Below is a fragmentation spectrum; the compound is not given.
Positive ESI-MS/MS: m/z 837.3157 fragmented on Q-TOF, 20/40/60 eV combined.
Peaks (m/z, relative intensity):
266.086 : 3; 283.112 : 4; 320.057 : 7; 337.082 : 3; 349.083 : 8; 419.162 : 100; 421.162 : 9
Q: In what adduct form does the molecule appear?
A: [2M+H]+
Q: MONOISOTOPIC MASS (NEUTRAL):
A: 418.1538
Q: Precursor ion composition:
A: C38H51F6N4O6S2+
Q: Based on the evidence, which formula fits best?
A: C19H25F3N2O3S
Q: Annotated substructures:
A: amide; sulfonamide; benzene ring; piperidine; trifluoromethyl
Q: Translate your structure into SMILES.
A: CC1CCCCN1S(=O)(=O)c1ccc(C(=O)NC(C)(C2CC2)C(F)(F)F)cc1
Q: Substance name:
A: N-(2-cyclopropyl-1,1,1-trifluoropropan-2-yl)-4-[(2-methylpiperidin-1-yl)sulfonyl]benzamide
